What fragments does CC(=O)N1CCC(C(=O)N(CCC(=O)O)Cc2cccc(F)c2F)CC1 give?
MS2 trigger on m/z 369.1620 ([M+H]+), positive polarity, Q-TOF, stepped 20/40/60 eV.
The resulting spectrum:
• 84.082=365
• 112.077=1000
• 126.092=211
• 127.036=250
• 154.088=355
• 216.084=313
• 351.152=408
• 369.162=741
Ion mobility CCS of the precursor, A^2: 176.9
